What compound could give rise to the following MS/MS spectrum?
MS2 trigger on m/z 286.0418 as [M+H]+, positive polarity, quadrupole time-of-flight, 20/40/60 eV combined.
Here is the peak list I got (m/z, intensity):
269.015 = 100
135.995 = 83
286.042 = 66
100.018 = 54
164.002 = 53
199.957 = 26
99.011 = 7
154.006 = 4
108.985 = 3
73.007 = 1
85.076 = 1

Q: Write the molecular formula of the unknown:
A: C11H12ClN3O2S
Q: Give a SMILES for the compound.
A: c1(S(=O)(=O)N2CCC(N)C2)ccc(C#N)c(Cl)c1
